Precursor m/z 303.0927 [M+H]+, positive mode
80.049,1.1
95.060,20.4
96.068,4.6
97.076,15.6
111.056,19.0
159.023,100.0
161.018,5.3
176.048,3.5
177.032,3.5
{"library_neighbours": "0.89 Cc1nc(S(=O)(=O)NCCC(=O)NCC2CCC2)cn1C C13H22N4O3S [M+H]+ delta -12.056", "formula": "C11H15FN4O3S", "precursor_ion": "C11H16FN4O3S+", "smiles": "Cc1c(S(=O)(=O)Nc2cc(C(C)(C)F)on2)cnn1C", "instrument": "Bruker timsTOF Pro 2", "collision_energy": "40 eV", "ccs": "168.0"}
